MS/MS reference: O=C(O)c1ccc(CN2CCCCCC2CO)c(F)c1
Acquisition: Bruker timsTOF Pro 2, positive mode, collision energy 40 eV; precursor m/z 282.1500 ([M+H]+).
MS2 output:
strong (>30%): 125.0404 [C7H6FO+] 153.0353 [C8H6FO2+]
medium (5-30%): 98.0969 [C6H12N+]
weak (<5%): 77.0387 [C6H5+] 112.1125 [C7H14N+] 128.1078 [C7H14NO+] 130.1231 [C7H16NO+]
Ion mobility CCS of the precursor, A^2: 163.9
